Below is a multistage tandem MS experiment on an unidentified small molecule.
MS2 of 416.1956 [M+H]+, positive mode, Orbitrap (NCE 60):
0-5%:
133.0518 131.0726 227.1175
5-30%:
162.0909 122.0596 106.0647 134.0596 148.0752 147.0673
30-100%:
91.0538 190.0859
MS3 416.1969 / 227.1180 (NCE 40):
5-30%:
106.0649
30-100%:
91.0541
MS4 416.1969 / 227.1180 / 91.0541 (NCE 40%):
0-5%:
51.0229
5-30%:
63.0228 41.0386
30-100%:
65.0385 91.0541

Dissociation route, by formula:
C25H26N3O3+, minus C11H11NO2 gives C14H15N2O+, minus C7H8N2O gives C7H7+
formula: C25H25N3O3
smiles: COc1ccc(N2CC(NC(=O)N(Cc3ccccc3)c3ccccc3)CC2=O)cc1
